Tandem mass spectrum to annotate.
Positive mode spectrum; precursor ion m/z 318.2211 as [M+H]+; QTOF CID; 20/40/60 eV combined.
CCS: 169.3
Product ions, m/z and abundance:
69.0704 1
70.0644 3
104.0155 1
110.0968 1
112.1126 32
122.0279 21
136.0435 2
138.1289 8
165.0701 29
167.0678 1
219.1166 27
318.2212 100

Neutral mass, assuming [M+H]+: 318.2211 - 1.0073 = 317.2138 Da.
Of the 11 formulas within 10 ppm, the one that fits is C15H31N3O2S (+0.4 ppm, RDBE 2).
Fragment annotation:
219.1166 C9H19N2O2S+, loss of C6H13N
138.1289 C9H16N+, loss of C6H16N2O2S
122.0279 C3H8NO2S+, loss of C12H24N2
112.1126 C7H14N+, loss of C8H18N2O2S
For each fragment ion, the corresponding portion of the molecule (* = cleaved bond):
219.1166 *CC1CCCN(CCCS(N)(=O)=O)C1
122.0279 *CCCS(N)(=O)=O
112.1126 *CN1CCC(C)CC1
ID: CC1CCN(CC2CCCN(CCCS(N)(=O)=O)C2)CC1  FORMULA: C15H31N3O2S
